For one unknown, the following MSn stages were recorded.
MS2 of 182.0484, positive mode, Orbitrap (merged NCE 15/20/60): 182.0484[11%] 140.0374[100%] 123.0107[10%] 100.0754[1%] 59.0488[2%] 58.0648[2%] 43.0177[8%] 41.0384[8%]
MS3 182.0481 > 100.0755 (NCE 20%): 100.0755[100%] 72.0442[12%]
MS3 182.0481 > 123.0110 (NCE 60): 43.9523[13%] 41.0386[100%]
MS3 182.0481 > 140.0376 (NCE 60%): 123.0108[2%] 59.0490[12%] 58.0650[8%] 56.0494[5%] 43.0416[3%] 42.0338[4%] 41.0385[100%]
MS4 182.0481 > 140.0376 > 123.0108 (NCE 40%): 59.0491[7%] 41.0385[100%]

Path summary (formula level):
C5H12NO4S+ -(H2O3S)-> C5H10NO+
C5H12NO4S+ -(C2H5NO)-> C3H7O3S+
C5H12NO4S+ -(C2H2O)-> C3H10NO3S+ -(H3N)-> C3H7O3S+
Question: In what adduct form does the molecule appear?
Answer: [M+H]+
Question: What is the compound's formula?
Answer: C5H11NO4S
Question: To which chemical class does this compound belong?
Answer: Organosulfonic acids and derivatives
Question: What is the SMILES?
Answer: CC(=O)NCCCS(=O)(=O)O
Question: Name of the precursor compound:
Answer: Acamprosate
